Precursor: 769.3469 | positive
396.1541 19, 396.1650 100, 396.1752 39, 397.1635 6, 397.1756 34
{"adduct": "[2M+Na]+", "formula": "C23H23N3O2", "precursor_ion": "C46H46N6NaO4+", "instrument": "Bruker timsTOF Pro 2", "collision_energy": "40 eV", "ccs": "271.9"}
